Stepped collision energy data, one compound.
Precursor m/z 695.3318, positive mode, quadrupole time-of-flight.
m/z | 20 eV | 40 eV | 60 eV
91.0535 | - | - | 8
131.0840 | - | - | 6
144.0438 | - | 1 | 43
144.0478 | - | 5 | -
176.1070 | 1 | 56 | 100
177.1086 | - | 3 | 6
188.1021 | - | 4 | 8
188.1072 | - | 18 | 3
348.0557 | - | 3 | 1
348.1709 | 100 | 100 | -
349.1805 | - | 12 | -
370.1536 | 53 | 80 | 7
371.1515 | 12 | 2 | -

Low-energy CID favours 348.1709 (C21H22N3O2+), whereas high-energy CID favours 176.1070 (C11H14NO+).
Precursor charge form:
[2M+H]+
State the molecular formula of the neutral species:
C21H21N3O2
Propose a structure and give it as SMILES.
Cc1ccc(C(=O)NCC2CC(=O)N(C)C2c2ccccc2)cc1C#N
